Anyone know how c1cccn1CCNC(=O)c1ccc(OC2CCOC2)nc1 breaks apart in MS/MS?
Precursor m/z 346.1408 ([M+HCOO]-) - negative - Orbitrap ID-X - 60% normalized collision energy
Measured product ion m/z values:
dominant (over 30%): 44.9977 / 66.0343 [C4H4N-]
intermediate (5 to 30%): 41.9980 [CNO-] / 68.0248 / 76.0186 [C5H2N-] / 94.0292 [C5H4NO-]
minor (up to 5%): 108.0196 / 163.0504
